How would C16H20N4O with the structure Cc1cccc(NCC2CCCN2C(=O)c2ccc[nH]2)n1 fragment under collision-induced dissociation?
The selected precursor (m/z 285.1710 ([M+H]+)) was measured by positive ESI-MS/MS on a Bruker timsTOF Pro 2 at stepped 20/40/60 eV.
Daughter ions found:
above 30% of base peak: 84.081 / 177.103 / 192.150 / 267.161 / 285.171
5-30%: 92.050 / 94.029 / 109.077 / 218.130
below 5%: 135.056
Collision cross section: 165.4
